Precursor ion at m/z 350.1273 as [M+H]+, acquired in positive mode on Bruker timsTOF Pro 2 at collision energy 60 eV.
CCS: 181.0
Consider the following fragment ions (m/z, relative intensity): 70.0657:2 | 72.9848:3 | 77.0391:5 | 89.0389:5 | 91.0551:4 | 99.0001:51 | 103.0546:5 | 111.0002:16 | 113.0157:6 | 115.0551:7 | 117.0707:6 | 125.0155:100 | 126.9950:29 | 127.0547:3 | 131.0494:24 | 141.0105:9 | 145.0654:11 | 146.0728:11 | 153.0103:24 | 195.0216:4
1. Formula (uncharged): C17H20ClN3O3
2. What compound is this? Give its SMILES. CCc1onc(C)c1NC(=O)N1CCC(Oc2ccccc2Cl)C1
